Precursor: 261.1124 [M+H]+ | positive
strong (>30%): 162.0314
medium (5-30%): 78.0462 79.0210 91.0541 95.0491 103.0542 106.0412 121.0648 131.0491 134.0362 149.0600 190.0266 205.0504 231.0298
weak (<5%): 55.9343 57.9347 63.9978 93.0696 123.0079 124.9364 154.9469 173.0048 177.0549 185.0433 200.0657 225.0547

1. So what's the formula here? C15H16O4
2. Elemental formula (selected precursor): C15H17O4+
3. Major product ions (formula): 205.0504 C11H9O4+, 190.0266 C10H6O4+, 177.0549 C10H9O3+, 162.0314 C9H6O3+, 149.0600 C9H9O2+, 134.0362 C8H6O2+, 131.0491 C9H7O+, 91.0541 C7H7+
4. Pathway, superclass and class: Shikimates and Phenylpropanoids > Coumarins
5. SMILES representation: COc1cc2ccc(=O)oc2c(CC=C(C)C)c1O
6. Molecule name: Cedrelopsin
7. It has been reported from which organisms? Clausena excavata, Cedrelopsis grevei
8. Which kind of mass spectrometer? Orbitrap ID-X
9. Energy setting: NCE 60
